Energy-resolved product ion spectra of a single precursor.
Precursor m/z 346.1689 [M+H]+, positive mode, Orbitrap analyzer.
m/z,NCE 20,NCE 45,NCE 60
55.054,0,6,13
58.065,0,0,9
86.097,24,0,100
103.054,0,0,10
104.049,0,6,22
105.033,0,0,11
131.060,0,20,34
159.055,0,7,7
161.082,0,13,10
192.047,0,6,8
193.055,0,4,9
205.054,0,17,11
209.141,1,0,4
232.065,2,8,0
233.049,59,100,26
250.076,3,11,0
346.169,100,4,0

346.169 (C17H24N5OS+) dominates at low energy and 86.097 (C5H12N+) at high energy.
Question: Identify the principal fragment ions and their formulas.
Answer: 250.076 C10H12N5OS+, 233.049 C10H9N4OS+, 205.054 C9H9N4S+, 161.082 C8H9N4+, 105.033 C7H5O+, 104.049 C7H6N+, 86.097 C5H12N+, 55.054 C4H7+
Question: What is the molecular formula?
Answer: C17H23N5OS
Question: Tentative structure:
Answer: CC1CCCCC1NC(=O)CSc1nnc(-c2ccccc2)n1N
